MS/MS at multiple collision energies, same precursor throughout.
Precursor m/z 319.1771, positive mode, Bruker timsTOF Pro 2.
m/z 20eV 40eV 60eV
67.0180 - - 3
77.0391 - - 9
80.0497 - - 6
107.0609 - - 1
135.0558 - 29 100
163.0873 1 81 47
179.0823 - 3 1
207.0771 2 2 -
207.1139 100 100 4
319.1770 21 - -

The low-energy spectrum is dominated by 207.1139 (C11H15N2O2+), the high-energy spectrum by 135.0558 (C7H7N2O+).
Question: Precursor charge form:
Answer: [M+H]+
Question: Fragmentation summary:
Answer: 207.1139 C11H15N2O2+, 163.0873 C9H11N2O+, 135.0558 C7H7N2O+
Question: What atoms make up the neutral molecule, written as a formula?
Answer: C16H22N4O3
Question: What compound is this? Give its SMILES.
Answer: CCn1nc(C(=O)N2CC(O)(CC#N)C2)c2c1C(C)OC(C)C2
